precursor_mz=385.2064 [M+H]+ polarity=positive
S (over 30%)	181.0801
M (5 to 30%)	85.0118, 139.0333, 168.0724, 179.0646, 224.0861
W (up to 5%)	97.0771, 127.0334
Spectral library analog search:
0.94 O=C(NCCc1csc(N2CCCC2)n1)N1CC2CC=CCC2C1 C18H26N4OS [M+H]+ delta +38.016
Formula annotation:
C21H28N4OS
Any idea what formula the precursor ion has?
C21H29N4OS+
Which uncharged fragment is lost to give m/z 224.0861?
C11H15N
Give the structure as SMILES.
Cc1ccc(CC2CN(C(=O)NCCc3csc(N4CCCC4)n3)C2)cc1
Instrument:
Bruker timsTOF Pro 2
Collision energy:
60 eV
CCS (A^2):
197.9
